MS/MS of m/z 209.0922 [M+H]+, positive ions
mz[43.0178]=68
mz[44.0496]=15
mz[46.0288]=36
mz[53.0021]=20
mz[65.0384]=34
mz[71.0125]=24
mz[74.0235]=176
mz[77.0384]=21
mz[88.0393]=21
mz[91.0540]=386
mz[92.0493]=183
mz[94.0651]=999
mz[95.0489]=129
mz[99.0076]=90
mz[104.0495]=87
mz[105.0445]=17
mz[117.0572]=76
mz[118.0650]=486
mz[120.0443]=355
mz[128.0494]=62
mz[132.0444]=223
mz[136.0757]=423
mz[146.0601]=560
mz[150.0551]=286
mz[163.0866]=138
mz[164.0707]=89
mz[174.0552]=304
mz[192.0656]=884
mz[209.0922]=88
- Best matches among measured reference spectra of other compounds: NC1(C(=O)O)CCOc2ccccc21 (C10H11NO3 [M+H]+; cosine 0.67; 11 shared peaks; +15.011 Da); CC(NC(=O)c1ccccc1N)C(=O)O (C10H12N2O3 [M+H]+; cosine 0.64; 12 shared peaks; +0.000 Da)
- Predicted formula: C10H12N2O3
- Exercise: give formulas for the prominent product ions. 192.0656 C10H10NO3+, 146.0601 C9H8NO+, 94.0651 C6H8N+
- In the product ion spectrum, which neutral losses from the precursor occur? H3N (ammonia) to 192.0656
- Class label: Organic oxygen compounds > Organooxygen compounds > Carbonyl compounds
- Give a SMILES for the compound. Nc1ccccc1C(=O)CC(N)C(=O)O
- Organisms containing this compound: Homo sapiens
- Instrument: Orbitrap ID-X
- Collision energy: merged NCE 15/20/60
